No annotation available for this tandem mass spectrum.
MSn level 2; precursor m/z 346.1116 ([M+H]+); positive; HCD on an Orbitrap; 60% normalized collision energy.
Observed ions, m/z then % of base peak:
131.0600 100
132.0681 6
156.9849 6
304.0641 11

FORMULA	C18H17ClFN3O
SMILES	CC(C)n1cnc2cc(CNC(=O)c3c(F)cccc3Cl)ccc21
NAME	2-CHLORO-6-FLUORO-N-{[1-(PROPAN-2-YL)-1H-1,3-BENZODIAZOL-5-YL]METHYL}BENZAMIDE
